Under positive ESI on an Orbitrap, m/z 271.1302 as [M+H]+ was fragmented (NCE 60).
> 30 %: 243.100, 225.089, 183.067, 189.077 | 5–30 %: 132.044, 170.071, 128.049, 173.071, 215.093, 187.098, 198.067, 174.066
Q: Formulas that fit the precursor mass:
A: C13H14N6O (+0.1 ppm), C12H24ClFOS (+3.3 ppm), C18H16F2 (+3.4 ppm); 12 CHNOPSFCl formulas within 5 ppm
Q: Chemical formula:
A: C13H14N6O
Q: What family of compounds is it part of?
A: Organoheterocyclic compounds > Pyridines and derivatives > Pyrazolylpyridines
Q: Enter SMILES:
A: CCn1c(=O)c(-c2ccn[nH]2)cc2c(C)nc(N)nc21
Q: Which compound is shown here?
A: voxtalisib
